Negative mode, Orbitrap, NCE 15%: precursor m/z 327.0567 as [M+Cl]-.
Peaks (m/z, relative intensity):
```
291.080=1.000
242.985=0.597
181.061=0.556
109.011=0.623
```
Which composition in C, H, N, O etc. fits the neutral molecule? C14H16N2O3S. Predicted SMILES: O=C1CCC(NC(=O)CCSc2ccccc2)C(=O)N1.
